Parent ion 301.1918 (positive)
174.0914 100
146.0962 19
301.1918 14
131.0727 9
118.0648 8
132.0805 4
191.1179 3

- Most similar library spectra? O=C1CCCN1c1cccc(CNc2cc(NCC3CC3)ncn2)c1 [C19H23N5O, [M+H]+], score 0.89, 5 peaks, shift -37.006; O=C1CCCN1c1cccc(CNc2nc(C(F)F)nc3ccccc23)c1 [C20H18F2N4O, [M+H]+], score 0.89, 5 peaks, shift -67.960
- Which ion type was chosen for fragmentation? [M+H]+
- Which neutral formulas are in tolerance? C11H24N8S (+0.2 ppm), C10H26ClFN6O (+1.5 ppm), C18H24N2O2 (+2.5 ppm), C16H29O3P (-3.0 ppm), C15H28ClF3 (+4.5 ppm); 11 CHNOPSFCl formulas within 5 ppm
- Determine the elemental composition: C18H24N2O2
- Major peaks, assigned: 174.0914 C11H12NO+; 146.0962 C10H12N+; 132.0805 C9H10N+; 131.0727 C9H9N+; 118.0648 C8H8N+
- Single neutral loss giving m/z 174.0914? C7H13NO
- Top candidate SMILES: Cc1ccc(N2CC(NC(=O)C3CCCCC3)CC2=O)cc1
- Instrument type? Orbitrap ID-X
- CE: NCE 20/30/60 merged
